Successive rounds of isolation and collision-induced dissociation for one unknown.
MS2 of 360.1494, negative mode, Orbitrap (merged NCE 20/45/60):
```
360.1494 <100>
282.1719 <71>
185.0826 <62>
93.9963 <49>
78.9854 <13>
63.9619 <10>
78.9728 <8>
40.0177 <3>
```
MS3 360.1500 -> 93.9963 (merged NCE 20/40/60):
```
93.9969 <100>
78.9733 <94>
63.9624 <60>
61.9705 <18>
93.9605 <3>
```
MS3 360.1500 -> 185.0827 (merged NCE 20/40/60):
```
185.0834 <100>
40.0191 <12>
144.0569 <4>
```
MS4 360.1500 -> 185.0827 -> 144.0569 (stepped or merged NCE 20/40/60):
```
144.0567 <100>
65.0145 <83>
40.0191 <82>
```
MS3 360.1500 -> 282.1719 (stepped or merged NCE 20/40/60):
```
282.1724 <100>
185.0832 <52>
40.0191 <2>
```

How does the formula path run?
C17H22N5O2S- -(C16H18N4)-> CH4NO2S-
C17H22N5O2S- -(C7H13NO2S)-> C10H9N4- -(C2H3N)-> C8H6N3-
C17H22N5O2S- -(CH2O2S)-> C16H20N5-
1. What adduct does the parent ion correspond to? [M-H]-
2. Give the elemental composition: C17H23N5O2S
3. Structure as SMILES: Cc1nc(NC2CCCC2CNS(C)(=O)=O)cc(-c2ccccn2)n1
